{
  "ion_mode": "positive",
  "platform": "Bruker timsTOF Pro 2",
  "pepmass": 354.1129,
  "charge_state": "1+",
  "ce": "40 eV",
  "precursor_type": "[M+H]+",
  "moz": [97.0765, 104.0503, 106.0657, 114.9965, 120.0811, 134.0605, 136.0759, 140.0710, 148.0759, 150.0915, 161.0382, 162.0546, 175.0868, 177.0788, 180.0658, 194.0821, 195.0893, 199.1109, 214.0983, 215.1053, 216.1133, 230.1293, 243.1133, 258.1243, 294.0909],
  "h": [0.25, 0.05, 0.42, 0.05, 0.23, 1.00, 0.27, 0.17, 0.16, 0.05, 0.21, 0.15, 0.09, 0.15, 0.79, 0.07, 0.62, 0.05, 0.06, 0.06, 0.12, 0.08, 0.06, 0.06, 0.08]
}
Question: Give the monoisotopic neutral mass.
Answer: 353.1045
Question: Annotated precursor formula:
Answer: C15H20N3O5S+
Question: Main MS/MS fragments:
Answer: 180.0658 C9H10NO3+, 161.0382 C5H9N2O2S+, 148.0759 C9H10NO+, 136.0759 C8H10NO+, 134.0605 C8H8NO+, 120.0811 C8H10N+, 106.0657 C7H8N+, 97.0765 C5H9N2+
Question: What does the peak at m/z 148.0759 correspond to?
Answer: C9H10NO+
Question: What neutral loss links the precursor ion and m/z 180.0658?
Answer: C6H10N2O2S
Question: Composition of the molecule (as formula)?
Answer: C15H19N3O5S
Question: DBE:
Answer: 8
Question: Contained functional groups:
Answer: carboxylic acid; methoxy; aniline nitrogen; sulfonamide; benzene ring; imidazole
Question: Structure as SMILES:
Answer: CCn1cncc1S(=O)(=O)Nc1cc(CCC(=O)O)ccc1OC
